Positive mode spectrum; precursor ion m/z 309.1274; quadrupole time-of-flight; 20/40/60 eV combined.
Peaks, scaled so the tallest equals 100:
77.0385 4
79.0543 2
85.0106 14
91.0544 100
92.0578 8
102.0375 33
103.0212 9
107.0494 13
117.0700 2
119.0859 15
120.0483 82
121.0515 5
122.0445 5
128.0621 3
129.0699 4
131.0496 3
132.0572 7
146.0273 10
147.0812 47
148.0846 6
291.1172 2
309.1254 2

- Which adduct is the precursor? [M+H]+
- What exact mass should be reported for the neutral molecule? 308.1195
- Determine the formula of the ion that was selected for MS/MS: C15H21N2O3S+
- Peak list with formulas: 147.0812 C10H11O+, 146.0273 C5H8NO2S+, 120.0483 C4H10NOS+, 119.0859 C9H11+, 107.0494 C7H7O+, 102.0375 C4H8NS+, 91.0544 C7H7+, 85.0106 C4H5S+
- What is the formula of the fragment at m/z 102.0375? C4H8NS+
- Product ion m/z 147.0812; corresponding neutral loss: C5H10N2O2S
- Diagnostic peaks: 91.0544 = benzyl/tropylium; 77.0385 = phenyl
- Which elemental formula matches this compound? C15H20N2O3S
- Total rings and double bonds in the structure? 7
- Detected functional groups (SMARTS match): urea, benzene ring
- Report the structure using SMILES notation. C=CCOc1ccccc1CNC(=O)NC1CCS(=O)C1
